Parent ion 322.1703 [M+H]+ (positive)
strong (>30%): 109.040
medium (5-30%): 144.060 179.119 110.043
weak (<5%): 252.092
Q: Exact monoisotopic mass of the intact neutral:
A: 321.1623
Q: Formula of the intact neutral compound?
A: C15H23N5OS
Q: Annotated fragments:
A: 179.119 C10H15N2O+, 144.060 C5H10N3S+, 109.040 C5H5N2O+
Q: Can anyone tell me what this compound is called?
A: 5-methyl-1-(pentan-3-yl)-N-[5-(propan-2-yl)-1,3,4-thiadiazol-2-yl]-1H-pyrazole-3-carboxamide
Q: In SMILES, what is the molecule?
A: CCC(CC)n1nc(C(=O)Nc2nnc(C(C)C)s2)cc1C
Q: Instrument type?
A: Bruker timsTOF Pro 2
Q: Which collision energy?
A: 40 eV
Q: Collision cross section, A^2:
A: 182.8
